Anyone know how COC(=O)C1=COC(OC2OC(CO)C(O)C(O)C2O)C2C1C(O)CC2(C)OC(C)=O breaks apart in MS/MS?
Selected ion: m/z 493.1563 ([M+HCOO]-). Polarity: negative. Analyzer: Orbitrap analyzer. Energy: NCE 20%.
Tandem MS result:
# weak [<5%]
89.0240, 119.0349, 221.0808, 267.0853
# medium [5-30%]
179.0557, 285.0967, 387.1275, 447.1498, 493.1541
# strong [>30%]
44.9979, 59.0135, 225.0760
